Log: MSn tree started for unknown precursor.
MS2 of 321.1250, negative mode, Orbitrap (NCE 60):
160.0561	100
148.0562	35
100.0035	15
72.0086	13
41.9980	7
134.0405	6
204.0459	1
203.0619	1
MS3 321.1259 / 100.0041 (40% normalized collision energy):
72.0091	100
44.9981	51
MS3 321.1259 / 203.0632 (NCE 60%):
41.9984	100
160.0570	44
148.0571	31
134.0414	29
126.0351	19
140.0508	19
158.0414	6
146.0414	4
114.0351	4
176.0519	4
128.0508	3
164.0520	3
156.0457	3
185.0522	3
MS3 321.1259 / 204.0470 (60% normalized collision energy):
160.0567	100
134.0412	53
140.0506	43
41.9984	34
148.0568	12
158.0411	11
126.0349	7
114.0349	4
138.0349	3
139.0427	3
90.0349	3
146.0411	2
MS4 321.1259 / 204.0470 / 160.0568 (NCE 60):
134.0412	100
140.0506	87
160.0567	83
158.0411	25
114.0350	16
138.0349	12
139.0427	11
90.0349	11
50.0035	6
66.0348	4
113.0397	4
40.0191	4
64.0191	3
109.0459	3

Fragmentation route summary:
C16H18FN2O4-, minus C13H16FNO gives C3H2NO3-
C16H18FN2O4-, minus C5H10O3 gives C11H8FN2O-
C16H18FN2O4-, minus C5H11NO2 gives C11H7FNO2-, minus CO2 gives C10H7FN-
1. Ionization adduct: [M-H]-
2. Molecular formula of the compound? C16H19FN2O4
3. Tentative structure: c1(F)ccc2[nH]cc(CC(NC(=O)OC(C)(C)C)C(=O)O)c2c1
